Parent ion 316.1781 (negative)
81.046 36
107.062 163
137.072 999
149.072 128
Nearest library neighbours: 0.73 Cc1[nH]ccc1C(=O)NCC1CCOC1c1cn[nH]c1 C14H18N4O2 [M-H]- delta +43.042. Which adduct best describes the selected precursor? [M-H]-. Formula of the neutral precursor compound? C16H23N5O2. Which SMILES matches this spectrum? CCn1nc(C)c(C(=O)NCC2CCOC2c2cn[nH]c2)c1C. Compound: 1-ethyl-3,5-dimethyl-N-{[(2S,3R)-2-(1H-pyrazol-4-yl)oxolan-3-yl]methyl}-1H-pyrazole-4-carboxamide. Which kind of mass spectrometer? Bruker timsTOF Pro 2. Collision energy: stepped 20/40/60 eV. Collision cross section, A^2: 178.3.
